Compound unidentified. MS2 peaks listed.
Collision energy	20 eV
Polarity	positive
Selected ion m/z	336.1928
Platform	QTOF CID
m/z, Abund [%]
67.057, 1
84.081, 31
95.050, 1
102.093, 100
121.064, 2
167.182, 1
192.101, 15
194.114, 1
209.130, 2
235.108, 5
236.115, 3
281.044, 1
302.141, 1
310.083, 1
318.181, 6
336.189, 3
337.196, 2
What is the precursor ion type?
[M+H]+
exact_mass_neutral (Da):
335.1845
Fragment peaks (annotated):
192.101 C11H14NO2+; 102.093 C5H12NO+; 84.081 C5H10N+
The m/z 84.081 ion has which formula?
C5H10N+
Which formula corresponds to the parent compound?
C17H25N3O4
Q: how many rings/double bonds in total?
7
Connectivity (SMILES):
CN(C)C(=O)COc1cccc(CNC(=O)N2CCC(C)(O)C2)c1
